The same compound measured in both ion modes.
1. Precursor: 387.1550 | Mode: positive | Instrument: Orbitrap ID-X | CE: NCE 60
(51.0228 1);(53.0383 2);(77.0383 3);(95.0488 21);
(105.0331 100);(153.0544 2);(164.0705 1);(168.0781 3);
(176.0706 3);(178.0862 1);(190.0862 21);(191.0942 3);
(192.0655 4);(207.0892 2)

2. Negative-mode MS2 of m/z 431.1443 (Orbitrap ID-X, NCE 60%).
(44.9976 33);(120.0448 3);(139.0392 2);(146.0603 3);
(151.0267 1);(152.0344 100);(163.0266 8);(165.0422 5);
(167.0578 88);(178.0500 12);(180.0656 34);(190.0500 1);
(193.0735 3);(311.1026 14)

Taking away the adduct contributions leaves 386.1477 from 387.1550 as [M+H]+, 386.1461 from 431.1443 as [M+HCOO]-.
- Elemental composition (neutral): C20H22N2O6
- Which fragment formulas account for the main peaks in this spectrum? from the [M+H]+ precursor, 192.0655 C10H10NO3+, 190.0862 C11H12NO2+, 168.0781 C9H12O3+, 105.0331 C7H5O+, 77.0383 C6H5+
- Output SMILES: c1ccccc1C(=O)NCC1CN(c2cc(OC)c(OC)c(OC)c2)C(=O)O1
